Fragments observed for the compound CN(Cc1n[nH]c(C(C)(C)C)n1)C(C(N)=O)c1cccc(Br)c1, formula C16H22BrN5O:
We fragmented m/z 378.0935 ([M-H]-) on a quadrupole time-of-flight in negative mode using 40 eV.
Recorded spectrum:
s (30-100%):
137.096 138.104 335.088
m (5-30%):
78.919 122.072 123.080
w (0-5%):
165.113 253.147 266.117 345.037
CCS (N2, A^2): 187.2
